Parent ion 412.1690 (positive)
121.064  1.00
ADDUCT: [M+H]+
CANDIDATE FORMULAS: C13H27FN7O3PS (-0.1 ppm), C22H25N3O3S (+0.1 ppm), C10H28F2N7O4PS (-2.9 ppm); 68 CHNOPSFCl formulas within 5 ppm
FORMULA: C22H25N3O3S
FRAGMENTS: 121.064 C8H9O+
SMILES: COc1ccc(CN2C(=O)CSC2=NN=C(C)c2ccc(OC(C)C)cc2)cc1
INSTRUMENT: Orbitrap ID-X
COLLISION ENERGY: 30% (normalized)
